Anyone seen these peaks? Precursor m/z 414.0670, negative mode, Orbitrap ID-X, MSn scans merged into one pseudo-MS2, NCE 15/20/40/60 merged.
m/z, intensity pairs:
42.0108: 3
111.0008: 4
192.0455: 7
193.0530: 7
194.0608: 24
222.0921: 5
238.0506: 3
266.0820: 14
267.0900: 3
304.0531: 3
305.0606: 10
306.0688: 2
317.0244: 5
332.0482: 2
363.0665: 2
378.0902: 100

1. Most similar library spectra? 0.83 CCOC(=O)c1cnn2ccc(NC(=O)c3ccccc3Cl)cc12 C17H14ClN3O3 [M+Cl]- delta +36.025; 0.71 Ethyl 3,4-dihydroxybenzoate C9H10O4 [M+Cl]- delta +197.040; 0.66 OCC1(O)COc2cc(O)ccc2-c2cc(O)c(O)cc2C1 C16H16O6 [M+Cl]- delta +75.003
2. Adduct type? [M+Cl]-
3. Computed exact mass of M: 379.0975
4. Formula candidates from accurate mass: C22H18ClNO3 (+0.2 ppm), C10H21ClF2N5O4P (-3.1 ppm), C17H27Cl2NS2 (+3.7 ppm), C9H23Cl2N7O3S (+4.2 ppm); 71 CHNOPSFCl formulas within 5 ppm
5. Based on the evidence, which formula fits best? C22H18ClNO3
6. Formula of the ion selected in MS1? C22H18Cl2NO3-
7. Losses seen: ClH (hydrogen chloride) to 378.0902
8. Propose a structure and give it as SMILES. CCOC(=O)C1=C(C)NC2=C(C(=O)c3ccccc32)C1c1cccc(Cl)c1
